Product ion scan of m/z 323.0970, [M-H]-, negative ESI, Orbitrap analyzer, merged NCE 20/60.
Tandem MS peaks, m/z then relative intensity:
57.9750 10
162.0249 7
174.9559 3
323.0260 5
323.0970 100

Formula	C17H16N4OS
Precursor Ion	C17H15N4OS-
Groups	amide, benzene ring, thiazole, pyrimidine
Name	2-cyclopropyl-6-methyl-N-(4-methyl-1,3-benzothiazol-2-yl)pyrimidine-4-carboxamide
Smiles	Cc1cc(C(=O)Nc2nc3c(C)cccc3s2)nc(C2CC2)n1
